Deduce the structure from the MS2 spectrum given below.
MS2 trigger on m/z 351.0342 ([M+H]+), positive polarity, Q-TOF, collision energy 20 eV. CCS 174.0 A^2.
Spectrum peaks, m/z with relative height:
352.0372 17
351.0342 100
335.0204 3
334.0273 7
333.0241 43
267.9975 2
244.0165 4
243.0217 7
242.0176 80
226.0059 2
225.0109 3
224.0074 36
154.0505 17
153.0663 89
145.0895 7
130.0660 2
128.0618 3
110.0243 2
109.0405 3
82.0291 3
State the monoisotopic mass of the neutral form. 350.0266
Report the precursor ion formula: C15H16BrN2O3+
Which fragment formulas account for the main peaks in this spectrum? 333.0241 C15H14BrN2O2+; 242.0176 C10H13BrNO+; 224.0074 C10H11BrN+; 154.0505 C7H8NO3+; 153.0663 C7H9N2O2+
Ion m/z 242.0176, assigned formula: C10H13BrNO+
Determine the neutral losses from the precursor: H2O (water) to 333.0241
What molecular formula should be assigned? C15H15BrN2O3
Calc. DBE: 9
Present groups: amide; benzene ring; morpholine; aryl bromide
SMILES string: O=C(Cc1ccon1)N1CCOC(c2cccc(Br)c2)C1
